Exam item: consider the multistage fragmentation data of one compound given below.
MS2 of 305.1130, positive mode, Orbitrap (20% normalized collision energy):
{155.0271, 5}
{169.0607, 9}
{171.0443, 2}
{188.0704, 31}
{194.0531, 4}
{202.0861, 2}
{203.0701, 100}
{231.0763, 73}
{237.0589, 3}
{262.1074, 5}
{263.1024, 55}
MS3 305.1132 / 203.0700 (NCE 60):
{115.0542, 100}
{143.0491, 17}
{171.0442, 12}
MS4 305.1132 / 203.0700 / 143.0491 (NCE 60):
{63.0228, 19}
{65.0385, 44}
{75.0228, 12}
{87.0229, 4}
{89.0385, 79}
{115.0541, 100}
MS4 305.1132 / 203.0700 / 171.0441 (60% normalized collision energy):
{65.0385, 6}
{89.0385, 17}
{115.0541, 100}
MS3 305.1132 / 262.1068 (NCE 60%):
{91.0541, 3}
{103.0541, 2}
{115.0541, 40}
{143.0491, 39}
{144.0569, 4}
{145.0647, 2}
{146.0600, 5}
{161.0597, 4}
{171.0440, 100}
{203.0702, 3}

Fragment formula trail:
C15H17N2O5+, minus C3H6N2O2 gives C12H11O3+, minus C2H4O2 gives C10H7O+
C15H17N2O5+, minus C3H6N2O2 gives C12H11O3+, minus CH4O gives C11H7O2+
C15H17N2O5+, minus CHNO gives C14H16NO4+
Fragmented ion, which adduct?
[M+H]+
Best-fit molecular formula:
C15H16N2O5
Can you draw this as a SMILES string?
COC(=O)C1C2c3ccccc3OC1(C)NC(=O)N2C(C)=O
Record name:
(Chimeric precursor selection)
